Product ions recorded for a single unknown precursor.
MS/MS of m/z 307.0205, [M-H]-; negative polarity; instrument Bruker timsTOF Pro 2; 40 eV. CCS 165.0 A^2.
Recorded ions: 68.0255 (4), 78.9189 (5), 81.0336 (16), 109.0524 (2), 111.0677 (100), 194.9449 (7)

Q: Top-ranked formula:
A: C12H13BrN4O
Q: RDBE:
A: 8
Q: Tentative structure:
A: CN(Cc1nnc[nH]1)C(=O)Cc1cccc(Br)c1
